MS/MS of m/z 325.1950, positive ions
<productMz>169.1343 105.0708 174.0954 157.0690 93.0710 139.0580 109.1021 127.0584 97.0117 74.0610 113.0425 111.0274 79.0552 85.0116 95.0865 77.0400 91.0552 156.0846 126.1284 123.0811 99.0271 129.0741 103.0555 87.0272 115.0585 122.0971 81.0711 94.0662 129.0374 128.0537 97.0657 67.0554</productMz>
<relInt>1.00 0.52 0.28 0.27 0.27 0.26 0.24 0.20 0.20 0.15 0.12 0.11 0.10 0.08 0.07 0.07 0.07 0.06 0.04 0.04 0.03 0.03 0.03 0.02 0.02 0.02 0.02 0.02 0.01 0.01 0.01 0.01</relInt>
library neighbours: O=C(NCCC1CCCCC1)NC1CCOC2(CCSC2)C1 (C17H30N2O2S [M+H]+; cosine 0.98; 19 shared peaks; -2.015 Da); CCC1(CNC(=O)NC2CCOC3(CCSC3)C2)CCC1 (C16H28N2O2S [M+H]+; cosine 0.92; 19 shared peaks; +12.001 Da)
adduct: [M+H]+
formula: C17H28N2O2S
fragments: 174.0954 C8H16NOS+; 169.1343 C9H17N2O+; 157.0690 C8H13OS+; 139.0580 C8H11S+; 127.0584 C7H11S+; 109.1021 C8H13+; 105.0708 C8H9+; 93.0710 C7H9+
smiles: O=C(NCC1CC2CCC1C2)NC1CCOC2(CCSC2)C1
instrument: Bruker timsTOF Pro 2
collision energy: 40 eV
ccs: 183.7
